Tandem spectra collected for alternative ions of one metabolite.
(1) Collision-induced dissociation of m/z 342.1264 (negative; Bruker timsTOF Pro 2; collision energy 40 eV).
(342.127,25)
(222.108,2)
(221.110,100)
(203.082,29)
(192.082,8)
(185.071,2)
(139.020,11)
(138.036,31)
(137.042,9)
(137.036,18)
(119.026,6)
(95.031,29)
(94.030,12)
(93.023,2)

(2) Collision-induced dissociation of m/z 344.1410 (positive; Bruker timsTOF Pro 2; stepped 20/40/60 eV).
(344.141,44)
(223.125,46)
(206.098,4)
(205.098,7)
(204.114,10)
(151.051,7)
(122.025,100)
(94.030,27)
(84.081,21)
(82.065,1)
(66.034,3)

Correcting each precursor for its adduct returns 343.1337 from 342.1264 as [M-H]-, 343.1337 from 344.1410 as [M+H]+.
{"formula": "C18H18FN3O3", "fragments": "from the [M-H]- precursor, 221.110 C12H14FN2O-, 203.082 C11H11N2O2-, 138.036 C7H5FNO-, 137.036 C6H5N2O2-, 95.031 C6H4F-", "smiles": "O=C(NC1CCN(C(=O)c2cccnc2O)CC1)c1ccc(F)cc1"}
